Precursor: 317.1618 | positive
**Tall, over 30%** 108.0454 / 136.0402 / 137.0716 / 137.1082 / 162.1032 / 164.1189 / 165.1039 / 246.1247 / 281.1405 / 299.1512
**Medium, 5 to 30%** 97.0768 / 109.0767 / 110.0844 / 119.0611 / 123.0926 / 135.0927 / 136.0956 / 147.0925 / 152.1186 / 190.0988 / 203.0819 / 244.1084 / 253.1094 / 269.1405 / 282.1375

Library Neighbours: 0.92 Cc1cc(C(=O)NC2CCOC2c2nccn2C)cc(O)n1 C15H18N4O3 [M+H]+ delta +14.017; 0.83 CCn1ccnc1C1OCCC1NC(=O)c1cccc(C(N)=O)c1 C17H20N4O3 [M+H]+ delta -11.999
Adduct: [M+H]+
Neutral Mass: 316.1535
Candidate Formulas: C15H28Cl2F2 (+2.9 ppm), C16H20N4O3 (+3.1 ppm), C8H25ClN8OS (-4.8 ppm); 35 CHNOPSFCl formulas within 10 ppm
Formula: C16H20N4O3
Precursor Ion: C16H21N4O3+
Fragments: 299.1512 C16H19N4O2+, 165.1039 C9H13N2O+, 162.1032 C9H12N3+, 136.0402 C7H6NO2+, 108.0454 C6H6NO+
Name: N-[(2S,3S)-2-(1-ethyl-1H-imidazol-2-yl)oxolan-3-yl]-2-hydroxy-6-methylpyridine-4-carboxamide
Smiles: CCn1ccnc1C1OCCC1NC(=O)c1cc(C)nc(O)c1
Instrument: Bruker timsTOF Pro 2
Collision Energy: 40 eV
Ccs: 180.3
